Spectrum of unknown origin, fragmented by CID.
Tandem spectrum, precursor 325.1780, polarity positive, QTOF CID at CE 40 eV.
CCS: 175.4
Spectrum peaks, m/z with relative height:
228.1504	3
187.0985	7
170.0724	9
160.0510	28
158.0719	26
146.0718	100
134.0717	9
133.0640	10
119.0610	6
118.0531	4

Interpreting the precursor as [M+H]+ gives M = 325.1780 - 1.0073, i.e. 324.1707 Da.
Entry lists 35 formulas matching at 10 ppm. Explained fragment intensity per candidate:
C14H21FN6O2 -0.9 ppm, 100%
C15H25N4O2P -2.4 ppm, 100%
C17H20N6O +2.7 ppm, 100%
Rather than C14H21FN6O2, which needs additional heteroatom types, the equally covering C17H20N6O is selected (+2.7 ppm, RDBE 11).
Fragment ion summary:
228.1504 C14H18N3+, loss of C3H3N3O
170.0724 C10H8N3+, loss of C7H13N3O
160.0510 C8H6N3O+, loss of C9H15N3
158.0719 C9H8N3+, loss of C8H13N3O
146.0718 C8H8N3+, loss of C9H13N3O
134.0717 C7H8N3+, loss of C10H13N3O
119.0610 C7H7N2+, loss of C10H14N4O
118.0531 C7H6N2+, loss of C10H15N4O
Confirmed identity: N-(1-cyclohexyl-1H-1,3-benzodiazol-2-yl)-2-(1H-1,2,3-triazol-1-yl)acetamide, C17H20N6O, C1CCCCC1n1c(NC(=O)Cn2ccnn2)nc2ccccc21
